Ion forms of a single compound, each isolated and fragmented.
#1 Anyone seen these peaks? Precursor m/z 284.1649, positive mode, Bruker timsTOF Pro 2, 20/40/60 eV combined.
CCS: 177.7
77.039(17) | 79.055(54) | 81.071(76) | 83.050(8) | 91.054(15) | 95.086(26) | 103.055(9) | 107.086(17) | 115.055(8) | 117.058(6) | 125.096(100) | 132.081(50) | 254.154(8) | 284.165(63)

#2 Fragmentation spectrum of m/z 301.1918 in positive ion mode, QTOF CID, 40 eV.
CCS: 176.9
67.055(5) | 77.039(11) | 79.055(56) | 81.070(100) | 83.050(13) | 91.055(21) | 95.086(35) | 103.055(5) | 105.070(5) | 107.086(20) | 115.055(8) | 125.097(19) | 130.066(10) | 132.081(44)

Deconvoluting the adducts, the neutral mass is 300.1842 from 284.1649 as [M+H-NH3]+, 300.1845 from 301.1918 as [M+H]+.
Question: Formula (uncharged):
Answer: C18H24N2O2
Question: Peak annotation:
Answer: from the [M+H]+ precursor, 132.081 C9H10N+, 95.086 C7H11+, 91.055 C7H7+, 81.070 C6H9+, 79.055 C6H7+
Question: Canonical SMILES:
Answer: NC1c2ccccc2CC1NC(=O)C1(C2CC2)CCOCC1
Question: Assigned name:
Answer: N-[(1R,2R)-1-amino-2,3-dihydro-1H-inden-2-yl]-4-cyclopropyloxane-4-carboxamide
